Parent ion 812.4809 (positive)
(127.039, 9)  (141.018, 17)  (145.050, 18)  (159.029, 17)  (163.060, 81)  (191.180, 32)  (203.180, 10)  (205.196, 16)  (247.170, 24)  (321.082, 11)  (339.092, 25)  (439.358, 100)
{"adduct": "[M+NH4]+", "formula": "C42H66O14", "fragments": "439.358 C30H47O2+; 339.092 C12H19O11+; 247.170 C16H23O2+; 191.180 C14H23+; 163.060 C6H11O5+; 159.029 C6H7O5+; 145.050 C6H9O4+; 141.018 C6H5O4+", "rdbe": "10", "class": "Prenol lipids / Terpene glycosides", "np_class": "Terpenoids > Triterpenoids", "smiles": "CC1(C)CCC2(C(=O)O)CCC3(C)C(=CCC4C5(C)CCC(OC6OC(C(=O)O)C(O)C(OC7OC(CO)C(O)C(O)C7O)C6O)C(C)(C)C5CCC43C)C2C1", "name": "Calenduloside G", "reported_from": "Aralia elata, Aralia armata", "instrument": "Orbitrap ID-X", "collision_energy": "NCE 20%"}
